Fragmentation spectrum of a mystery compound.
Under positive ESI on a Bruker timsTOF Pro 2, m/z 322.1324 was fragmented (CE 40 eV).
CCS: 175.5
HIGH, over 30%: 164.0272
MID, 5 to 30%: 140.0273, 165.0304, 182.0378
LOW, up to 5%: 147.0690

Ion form [M+H]+; neutral M computed as 322.1324 - 1.0073 = 321.1251.
Mass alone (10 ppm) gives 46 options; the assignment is C16H20ClN3O2, error +2.2 ppm, RDBE 8.
Key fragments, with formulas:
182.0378 C9H9ClNO+, loss of C7H12N2O
164.0272 C9H7ClN+, loss of C7H14N2O2
140.0273 C7H7ClN+, loss of C9H14N2O2
Substructure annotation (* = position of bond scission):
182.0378 *C(=O)c1cc(Cl)ccc1NCC
140.0273 *CNc1ccc(Cl)cc1*
Formula C16H20ClN3O2 - structure CCNc1ccc(Cl)cc1C(=O)N1CCN(C2CC2)C(=O)C1.
